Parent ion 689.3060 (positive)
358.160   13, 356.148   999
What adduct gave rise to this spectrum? [2M+Na]+
So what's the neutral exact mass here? 333.1590
Which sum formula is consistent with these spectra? C19H19N5O
MS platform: Bruker timsTOF Pro 2
CE: 60 eV
CCS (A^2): 256.6
